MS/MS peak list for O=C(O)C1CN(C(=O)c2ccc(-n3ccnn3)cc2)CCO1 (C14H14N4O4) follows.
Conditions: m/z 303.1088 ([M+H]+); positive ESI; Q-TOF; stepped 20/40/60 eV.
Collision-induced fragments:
303.1089 100
275.1135 19
247.1181 4
202.0849 7
201.0774 4
172.0512 5
171.0672 18
145.0641 26
144.0457 23
116.0501 13
104.0261 7
89.0391 8
CCS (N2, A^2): 177.0
